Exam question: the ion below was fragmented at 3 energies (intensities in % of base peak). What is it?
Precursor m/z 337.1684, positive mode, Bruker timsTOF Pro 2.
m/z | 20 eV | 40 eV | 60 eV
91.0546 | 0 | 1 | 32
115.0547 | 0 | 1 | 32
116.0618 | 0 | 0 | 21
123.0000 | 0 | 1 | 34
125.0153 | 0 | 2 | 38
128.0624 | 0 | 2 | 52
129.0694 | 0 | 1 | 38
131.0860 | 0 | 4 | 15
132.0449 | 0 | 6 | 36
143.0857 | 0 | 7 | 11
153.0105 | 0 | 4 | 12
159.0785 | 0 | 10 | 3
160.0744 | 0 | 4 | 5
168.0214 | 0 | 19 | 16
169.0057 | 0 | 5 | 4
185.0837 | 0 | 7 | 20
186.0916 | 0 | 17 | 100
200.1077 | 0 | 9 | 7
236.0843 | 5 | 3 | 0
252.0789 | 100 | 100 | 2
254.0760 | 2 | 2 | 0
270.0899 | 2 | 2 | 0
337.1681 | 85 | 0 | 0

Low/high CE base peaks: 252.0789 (C13H15ClNO2+) / 186.0916 (C12H12NO+).
What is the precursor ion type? [M+H]+
What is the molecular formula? C18H25ClN2O2
Name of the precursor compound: 2-chloro-5-[(2,2-dimethylpropanamido)methyl]-N-methyl-N-(2-methylprop-2-en-1-yl)benzamide
Give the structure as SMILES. C=C(C)CN(C)C(=O)c1cc(CNC(=O)C(C)(C)C)ccc1Cl
